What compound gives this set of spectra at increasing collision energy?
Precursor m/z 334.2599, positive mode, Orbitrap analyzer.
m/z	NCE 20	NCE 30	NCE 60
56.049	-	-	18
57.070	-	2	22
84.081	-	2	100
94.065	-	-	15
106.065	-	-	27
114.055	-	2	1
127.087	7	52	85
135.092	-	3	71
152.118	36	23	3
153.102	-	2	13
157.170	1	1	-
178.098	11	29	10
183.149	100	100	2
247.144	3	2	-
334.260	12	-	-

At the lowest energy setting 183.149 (C10H19N2O+) is the base peak; at the highest, 84.081 (C5H10N+) is.
adduct	[M+H]+
fragments	183.149 C10H19N2O+, 178.098 C9H12N3O+, 153.102 C8H13N2O+, 152.118 C8H14N3+, 135.092 C8H11N2+, 127.087 C6H11N2O+, 106.065 C7H8N+, 94.065 C6H8N+
formula	C18H31N5O
smiles	c1(CNC(=O)NC2CCN(C(C)(C)C)CC2)cccc(N(C)C)n1
